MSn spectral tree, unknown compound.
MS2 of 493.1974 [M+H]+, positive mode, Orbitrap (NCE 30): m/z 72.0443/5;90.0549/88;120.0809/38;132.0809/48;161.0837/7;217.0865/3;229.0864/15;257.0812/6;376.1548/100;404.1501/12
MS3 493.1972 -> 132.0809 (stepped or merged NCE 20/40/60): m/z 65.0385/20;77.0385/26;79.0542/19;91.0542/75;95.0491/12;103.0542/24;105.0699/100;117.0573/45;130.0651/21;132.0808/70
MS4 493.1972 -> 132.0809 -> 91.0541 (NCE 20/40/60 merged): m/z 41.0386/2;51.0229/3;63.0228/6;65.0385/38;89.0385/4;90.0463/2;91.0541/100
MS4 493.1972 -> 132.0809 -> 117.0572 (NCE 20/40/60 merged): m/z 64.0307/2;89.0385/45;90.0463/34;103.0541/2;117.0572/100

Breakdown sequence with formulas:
C27H29N2O7+ -(C18H19NO7)-> C9H10N+ -(C2H3N)-> C7H7+
C27H29N2O7+ -(C18H19NO7)-> C9H10N+ -(CH3)-> C8H7N+
{"formula": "C27H28N2O7", "smiles": "Cc1c(OCC(=O)NC(Cc2ccccc2)C(=O)NCCC(=O)O)ccc2c3c(c(=O)oc12)CCC3", "name": "EiM07-17364"}
